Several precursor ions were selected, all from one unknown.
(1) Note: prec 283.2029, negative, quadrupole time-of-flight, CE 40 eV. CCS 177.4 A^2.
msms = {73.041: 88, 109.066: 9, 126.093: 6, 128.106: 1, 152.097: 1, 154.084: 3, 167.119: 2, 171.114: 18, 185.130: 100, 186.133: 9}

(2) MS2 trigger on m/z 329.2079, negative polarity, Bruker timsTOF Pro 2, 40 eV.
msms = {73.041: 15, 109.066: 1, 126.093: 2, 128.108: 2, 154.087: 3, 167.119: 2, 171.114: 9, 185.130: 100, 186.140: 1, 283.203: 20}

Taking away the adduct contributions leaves 284.2102 from 283.2029 as [M-H]-, 284.2097 from 329.2079 as [M+HCOO]-.
- What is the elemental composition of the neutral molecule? C15H28N2O3
- For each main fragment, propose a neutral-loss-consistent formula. from the [M+HCOO]- precursor, 283.203 C15H27N2O3-, 185.130 C9H17N2O2-, 171.114 C8H15N2O2-, 73.041 C2H5N2O-
- Annotated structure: C(=O)(CNC(=O)CC(C)(C)C)NC1CCCCC1CO
- Name: N-({[(1R,2R)-2-(hydroxymethyl)cyclohexyl]carbamoyl}methyl)-3,3-dimethylbutanamide
